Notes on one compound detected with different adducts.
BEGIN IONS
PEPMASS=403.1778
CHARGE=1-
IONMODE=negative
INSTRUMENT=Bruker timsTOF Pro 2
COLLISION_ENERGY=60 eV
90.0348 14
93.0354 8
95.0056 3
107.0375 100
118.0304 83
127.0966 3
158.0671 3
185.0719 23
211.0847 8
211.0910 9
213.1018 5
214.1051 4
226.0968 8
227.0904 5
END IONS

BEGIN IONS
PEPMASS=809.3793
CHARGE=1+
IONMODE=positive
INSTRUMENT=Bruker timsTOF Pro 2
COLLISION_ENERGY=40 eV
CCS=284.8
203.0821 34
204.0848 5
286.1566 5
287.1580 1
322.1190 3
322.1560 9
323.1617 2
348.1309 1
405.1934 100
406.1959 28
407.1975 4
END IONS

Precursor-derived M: 404.1851 from 403.1778 as [M-H]-; 404.1860 from 809.3793 as [2M+H]+.
- What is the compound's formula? C23H24N4O3
- Assign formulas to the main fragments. from the [2M+H]+ precursor, 405.1934 C23H25N4O3+; 322.1560 C19H20N3O2+; 322.1190 C18H16N3O3+; 286.1566 C16H20N3O2+; 203.0821 C11H11N2O2+
- Molecular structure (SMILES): O=C(Nc1cccc(C(=O)N2CCCCC2c2nc3ccccc3o2)c1)NC1CC1
